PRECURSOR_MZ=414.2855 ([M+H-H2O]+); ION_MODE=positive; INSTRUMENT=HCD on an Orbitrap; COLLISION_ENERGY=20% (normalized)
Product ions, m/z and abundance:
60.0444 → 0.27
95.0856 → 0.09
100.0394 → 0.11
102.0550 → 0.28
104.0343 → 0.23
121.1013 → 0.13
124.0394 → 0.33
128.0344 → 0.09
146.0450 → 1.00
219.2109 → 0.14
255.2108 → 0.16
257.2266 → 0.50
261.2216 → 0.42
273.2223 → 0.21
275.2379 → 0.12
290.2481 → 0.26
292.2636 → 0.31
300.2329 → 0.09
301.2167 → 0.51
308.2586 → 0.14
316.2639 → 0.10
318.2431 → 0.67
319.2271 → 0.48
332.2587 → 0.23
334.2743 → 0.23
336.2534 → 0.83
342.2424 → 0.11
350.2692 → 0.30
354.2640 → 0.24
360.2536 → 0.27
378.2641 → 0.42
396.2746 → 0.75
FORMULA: C22H41NO7
FRAGMENTS: 396.2746 C22H38NO5+, 378.2641 C22H36NO4+, 336.2534 C20H34NO3+, 319.2271 C20H31O3+, 318.2431 C20H32NO2+, 301.2167 C20H29O2+, 261.2216 C18H29O+, 146.0450 C5H8NO4+
CLASS: Fatty acids and conjugates
SMILES: CCCCCCC(O)CCCCCCC=CC(O)C(OC(C)=O)C(O)C(N)C(=O)O
NAME: Fumifungin
REPORTED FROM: Aspergillus fumigatus
